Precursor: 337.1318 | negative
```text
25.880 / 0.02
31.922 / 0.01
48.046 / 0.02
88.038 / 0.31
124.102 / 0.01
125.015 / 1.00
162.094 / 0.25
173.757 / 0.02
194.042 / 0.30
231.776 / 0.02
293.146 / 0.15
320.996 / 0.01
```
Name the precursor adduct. [M-H]-
Provide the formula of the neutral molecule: C17H23ClN2O3
Functional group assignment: carboxylic acid, amide, tertiary amine, benzene ring, aryl chloride
Compound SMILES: Cc1cc(C(=O)N2CCCC(N(C)CC(=O)O)CC2)ccc1Cl
Which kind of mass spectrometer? Bruker timsTOF Pro 2
CE: 40 eV
CCS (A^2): 179.4
